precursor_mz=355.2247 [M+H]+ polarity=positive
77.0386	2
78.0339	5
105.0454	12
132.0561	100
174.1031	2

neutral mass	354.2168
formula	C19H26N6O
precursor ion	C19H27N6O+
rdbe	10
smiles	CCn1ccnc1C1OCCC1NCc1cnc2c(cnn2C(C)C)c1
name	(2S,3S)-2-(1-ethyl-1H-imidazol-2-yl)-N-{[1-(propan-2-yl)-1H-pyrazolo[3,4-b]pyridin-5-yl]methyl}oxolan-3-amine
instrument	Bruker timsTOF Pro 2
collision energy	60 eV
ccs	185.4
